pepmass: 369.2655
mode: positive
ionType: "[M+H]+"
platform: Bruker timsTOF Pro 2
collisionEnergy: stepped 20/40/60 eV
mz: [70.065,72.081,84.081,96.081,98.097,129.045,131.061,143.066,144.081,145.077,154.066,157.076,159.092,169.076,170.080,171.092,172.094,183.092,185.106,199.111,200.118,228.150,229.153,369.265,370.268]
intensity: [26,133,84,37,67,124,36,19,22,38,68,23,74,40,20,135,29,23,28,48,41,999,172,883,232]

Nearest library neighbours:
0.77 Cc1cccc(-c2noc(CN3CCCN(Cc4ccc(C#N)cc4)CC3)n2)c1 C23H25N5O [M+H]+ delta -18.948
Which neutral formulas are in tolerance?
C22H32N4O (+1.7 ppm), C22H40S2 (+2.9 ppm), C17H32F4N4 (+5.2 ppm); 23 CHNOPSFCl formulas within 10 ppm
State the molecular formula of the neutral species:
C22H32N4O
Which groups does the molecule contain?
amide; tertiary amine; aniline nitrogen; nitrile; benzene ring
Candidate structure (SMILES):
CC1CCC(NC(=O)C(C)N2CCCN(c3ccccc3C#N)CC2)CC1
